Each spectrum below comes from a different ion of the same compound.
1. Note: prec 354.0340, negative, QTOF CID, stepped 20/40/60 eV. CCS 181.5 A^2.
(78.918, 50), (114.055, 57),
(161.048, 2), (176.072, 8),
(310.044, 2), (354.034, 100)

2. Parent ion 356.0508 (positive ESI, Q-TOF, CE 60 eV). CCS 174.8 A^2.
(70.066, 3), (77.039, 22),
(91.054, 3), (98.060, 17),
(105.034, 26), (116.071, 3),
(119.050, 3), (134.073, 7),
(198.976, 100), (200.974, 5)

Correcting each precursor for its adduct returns 355.0413 from 354.0340 as [M-H]-; 355.0435 from 356.0508 as [M+H]+.
Question: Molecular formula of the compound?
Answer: C15H18BrNO4
Question: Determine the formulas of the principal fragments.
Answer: from the [M+H]+ precursor, 198.976 C8H8BrO+; 134.073 C9H10O+; 105.034 C7H5O+; 98.060 C5H8NO+; 77.039 C6H5+
Question: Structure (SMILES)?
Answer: COc1ccc(CCC(=O)N2CCC(C(=O)O)C2)cc1Br
